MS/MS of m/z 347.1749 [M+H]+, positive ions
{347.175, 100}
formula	C22H22N2O2
precursor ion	C22H23N2O2+
instrument	Orbitrap ID-X
collision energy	NCE 20%
